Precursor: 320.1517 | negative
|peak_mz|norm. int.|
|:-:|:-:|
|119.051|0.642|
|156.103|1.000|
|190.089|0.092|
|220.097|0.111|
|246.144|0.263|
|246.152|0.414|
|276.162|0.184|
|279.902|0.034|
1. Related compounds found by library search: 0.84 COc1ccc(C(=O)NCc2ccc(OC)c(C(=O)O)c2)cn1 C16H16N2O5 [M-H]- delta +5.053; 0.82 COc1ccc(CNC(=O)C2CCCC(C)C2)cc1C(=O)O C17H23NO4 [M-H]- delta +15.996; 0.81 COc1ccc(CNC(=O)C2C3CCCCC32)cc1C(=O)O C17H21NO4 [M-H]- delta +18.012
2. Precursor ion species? [M-H]-
3. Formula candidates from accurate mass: C18H19N5O (+0.1 ppm), C10H20F5N5O (+0.5 ppm), C12H24ClF4N3 (-1.6 ppm), C17H23NO5 (+4.2 ppm), C14H27NO5S (-6.3 ppm); 26 CHNOPSFCl formulas within 10 ppm
4. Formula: C17H23NO5
5. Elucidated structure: COc1ccc(CNC(=O)CCC2CCCCO2)cc1C(=O)O
6. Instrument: Bruker timsTOF Pro 2
7. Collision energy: 20 eV
8. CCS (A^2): 184.7
